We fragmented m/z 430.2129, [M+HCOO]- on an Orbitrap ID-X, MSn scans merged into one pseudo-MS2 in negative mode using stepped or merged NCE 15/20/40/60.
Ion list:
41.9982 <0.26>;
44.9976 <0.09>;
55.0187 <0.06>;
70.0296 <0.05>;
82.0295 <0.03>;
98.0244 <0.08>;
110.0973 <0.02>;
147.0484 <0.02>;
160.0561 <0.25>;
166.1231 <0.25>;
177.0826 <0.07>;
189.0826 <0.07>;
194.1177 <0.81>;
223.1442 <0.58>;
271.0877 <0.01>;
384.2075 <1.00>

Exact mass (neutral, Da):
385.2166
Formula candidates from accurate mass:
C25H27N3O (-1.9 ppm), C17H34ClF2N3S (+4.4 ppm), C22H28FN3O2 (-4.8 ppm), C16H36ClN3O3S (-4.9 ppm); 26 CHNOPSFCl formulas within 5 ppm
What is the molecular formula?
C22H28FN3O2
Key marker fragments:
41.9982 = cyanate
How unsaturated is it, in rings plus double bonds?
10
Q: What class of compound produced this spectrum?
Indoles
Best-matching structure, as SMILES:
c1cc(F)cc2c(CCN3CC(C(=O)NC4CCCCCC4)CC3=O)c[nH]c12
Assigned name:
N-cycloheptyl-1-[2-(5-fluoro-1H-indol-3-yl)ethyl]-5-oxopyrrolidine-3-carboxamide
